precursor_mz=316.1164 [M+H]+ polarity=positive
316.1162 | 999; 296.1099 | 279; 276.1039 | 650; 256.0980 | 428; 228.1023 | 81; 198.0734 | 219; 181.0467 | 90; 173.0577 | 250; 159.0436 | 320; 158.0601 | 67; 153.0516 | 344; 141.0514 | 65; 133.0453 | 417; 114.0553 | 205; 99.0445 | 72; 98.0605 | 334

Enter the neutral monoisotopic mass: 315.1082. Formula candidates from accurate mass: C10H22NO8P (+2.6 ppm), C15H16F3NO3 (+2.8 ppm), C17H17NO5 (-4.9 ppm), C12H20F3NO3S (-7.9 ppm); 47 CHNOPSFCl formulas within 10 ppm. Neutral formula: C15H16F3NO3. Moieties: carboxylic acid, amide, benzene ring, trifluoromethyl. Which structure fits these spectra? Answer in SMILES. O=C(CCc1cccc(C(F)(F)F)c1)NC1CC(C(=O)O)C1. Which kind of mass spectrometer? Bruker timsTOF Pro 2. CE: stepped 20/40/60 eV. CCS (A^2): 173.5.
